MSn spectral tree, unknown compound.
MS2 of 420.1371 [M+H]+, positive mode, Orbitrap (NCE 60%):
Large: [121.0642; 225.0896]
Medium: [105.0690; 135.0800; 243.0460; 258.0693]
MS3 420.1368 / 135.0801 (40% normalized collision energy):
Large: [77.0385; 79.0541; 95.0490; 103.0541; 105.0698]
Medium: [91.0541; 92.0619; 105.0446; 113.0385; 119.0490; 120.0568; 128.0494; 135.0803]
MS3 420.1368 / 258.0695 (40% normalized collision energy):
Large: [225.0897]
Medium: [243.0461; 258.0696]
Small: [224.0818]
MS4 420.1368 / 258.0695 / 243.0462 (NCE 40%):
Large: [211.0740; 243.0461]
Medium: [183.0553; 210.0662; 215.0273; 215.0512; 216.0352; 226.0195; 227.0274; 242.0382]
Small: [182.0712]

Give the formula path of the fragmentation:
C23H22N3O3S+, minus C14H11N3O2S gives C9H11O+
C23H22N3O3S+, minus C10H10O2 gives C13H12N3OS+, minus CH3 gives C12H9N3OS+
Question: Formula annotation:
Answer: C23H21N3O3S
Question: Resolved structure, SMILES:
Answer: COc1cccc(CCC(=O)Nc2ccc3c(c2)Sc2ncccc2C(=O)N3C)c1
